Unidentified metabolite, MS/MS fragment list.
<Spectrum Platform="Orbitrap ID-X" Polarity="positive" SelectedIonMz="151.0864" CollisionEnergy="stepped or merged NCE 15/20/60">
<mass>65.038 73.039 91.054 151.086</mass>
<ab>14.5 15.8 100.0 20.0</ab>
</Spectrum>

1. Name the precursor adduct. [M+H]+
2. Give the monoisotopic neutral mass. 150.0793
3. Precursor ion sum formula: C8H11N2O+
4. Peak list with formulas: 91.054 C7H7+, 73.039 C2H5N2O+
5. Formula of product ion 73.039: C2H5N2O+
6. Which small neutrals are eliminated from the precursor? C6H6 (benzene) to 73.039
7. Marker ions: 91.054 = benzyl/tropylium
8. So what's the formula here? C8H10N2O
9. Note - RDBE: 5
10. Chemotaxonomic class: Benzenoids > Benzene and substituted derivatives
11. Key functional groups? urea; benzene ring
12. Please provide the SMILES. NC(=O)NCc1ccccc1
13. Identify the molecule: Benzylurea
